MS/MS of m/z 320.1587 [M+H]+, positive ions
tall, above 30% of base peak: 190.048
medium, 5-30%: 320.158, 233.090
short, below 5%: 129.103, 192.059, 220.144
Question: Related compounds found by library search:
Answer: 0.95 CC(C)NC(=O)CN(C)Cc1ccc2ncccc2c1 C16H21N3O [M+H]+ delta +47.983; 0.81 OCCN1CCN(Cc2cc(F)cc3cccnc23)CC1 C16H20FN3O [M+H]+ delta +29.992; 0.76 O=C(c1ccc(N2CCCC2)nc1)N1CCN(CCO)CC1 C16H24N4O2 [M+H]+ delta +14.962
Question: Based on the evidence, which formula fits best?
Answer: C14H20F3N3O2
Question: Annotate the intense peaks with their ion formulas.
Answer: 233.090 C10H12F3N2O+, 190.048 C8H7F3NO+
Question: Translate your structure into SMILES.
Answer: CC(C)NC(=O)CN(C)Cc1ccc(OCC(F)(F)F)nc1
Question: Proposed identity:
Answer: 2-[methyl({[6-(2,2,2-trifluoroethoxy)pyridin-3-yl]methyl})amino]-N-(propan-2-yl)acetamide
Question: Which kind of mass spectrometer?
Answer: Bruker timsTOF Pro 2
Question: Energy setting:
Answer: 20 eV
Question: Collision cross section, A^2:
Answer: 175.4
